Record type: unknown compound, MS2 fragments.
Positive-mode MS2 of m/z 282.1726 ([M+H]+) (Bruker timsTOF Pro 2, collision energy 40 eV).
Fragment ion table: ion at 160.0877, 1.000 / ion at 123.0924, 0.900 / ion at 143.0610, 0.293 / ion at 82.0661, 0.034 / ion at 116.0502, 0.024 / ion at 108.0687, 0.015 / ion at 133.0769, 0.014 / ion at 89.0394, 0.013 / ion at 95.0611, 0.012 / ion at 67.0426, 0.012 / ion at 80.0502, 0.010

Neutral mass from [M+H]+: 282.1726 - 1.0073 = 281.1653 Da.
13 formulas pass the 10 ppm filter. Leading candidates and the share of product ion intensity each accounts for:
C13H20FN5O +0.5 ppm, 87%
C15H24ClN3 -2.0 ppm, 43%
C16H19N5 +4.5 ppm, 99%
C8H23N7O2S +6.9 ppm, 14%
C13H23N5S -7.4 ppm, 87%
The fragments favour C16H19N5 (+4.5 ppm; RDBE 10).
Candidate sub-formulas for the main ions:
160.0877 C9H10N3+, loss of C7H10N2
143.0610 C9H7N2+, loss of C7H13N3
123.0924 C7H11N2+, loss of C9H9N3
Compound: c12cc(C)ccc1ncnc2NC(C)c1cn(C)nc1C; Formula: C16H19N5
